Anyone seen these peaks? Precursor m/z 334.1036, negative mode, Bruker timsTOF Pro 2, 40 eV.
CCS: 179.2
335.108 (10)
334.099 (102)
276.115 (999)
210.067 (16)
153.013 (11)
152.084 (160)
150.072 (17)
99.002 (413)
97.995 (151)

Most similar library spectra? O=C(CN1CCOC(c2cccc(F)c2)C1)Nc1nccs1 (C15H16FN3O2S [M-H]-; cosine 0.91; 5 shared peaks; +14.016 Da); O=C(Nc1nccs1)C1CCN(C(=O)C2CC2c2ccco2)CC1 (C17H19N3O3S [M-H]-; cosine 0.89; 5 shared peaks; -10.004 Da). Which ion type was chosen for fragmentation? [M-H]-. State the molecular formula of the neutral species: C16H18FN3O2S. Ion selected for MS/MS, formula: C16H17FN3O2S-. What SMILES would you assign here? CC(C(=O)Nc1nccs1)N1CCOC(c2ccc(F)cc2)C1.
